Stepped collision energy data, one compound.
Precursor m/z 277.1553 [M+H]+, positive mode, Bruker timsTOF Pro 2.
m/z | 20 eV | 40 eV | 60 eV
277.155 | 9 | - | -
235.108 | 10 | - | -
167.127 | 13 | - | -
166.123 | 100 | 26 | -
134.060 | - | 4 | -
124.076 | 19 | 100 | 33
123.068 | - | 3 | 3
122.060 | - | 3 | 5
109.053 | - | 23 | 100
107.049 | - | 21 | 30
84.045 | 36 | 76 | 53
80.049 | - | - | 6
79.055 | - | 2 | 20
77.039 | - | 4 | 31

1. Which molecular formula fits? C15H20N2O3
2. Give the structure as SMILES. Cc1cc(NC(=O)C2CCC(=O)N2)ccc1OC(C)C
